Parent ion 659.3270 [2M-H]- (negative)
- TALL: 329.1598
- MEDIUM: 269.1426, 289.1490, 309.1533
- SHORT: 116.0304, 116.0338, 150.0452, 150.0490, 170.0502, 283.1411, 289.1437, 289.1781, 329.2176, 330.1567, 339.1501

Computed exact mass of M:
330.1667
MolecularFormula:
C15H21F3N4O
From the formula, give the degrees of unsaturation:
6
Compound:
N-{[7-(trifluoromethyl)-5H,6H,7H,8H-[1,2,4]triazolo[4,3-a]pyridin-3-yl]methyl}cyclohexanecarboxamide
Deduced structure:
N(Cc1nnc2n1CCC(C(F)(F)F)C2)C(=O)C1CCCCC1
MS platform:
Bruker timsTOF Pro 2
Which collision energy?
60 eV
CCS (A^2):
240.3
